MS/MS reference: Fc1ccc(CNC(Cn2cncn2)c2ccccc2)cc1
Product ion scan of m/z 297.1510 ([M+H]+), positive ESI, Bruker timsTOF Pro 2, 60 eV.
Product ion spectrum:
m/z & height \\
77.039 & 11 \\
83.030 & 26 \\
89.039 & 3 \\
91.055 & 25 \\
103.055 & 15 \\
109.045 & 100 \\
118.066 & 4 \\
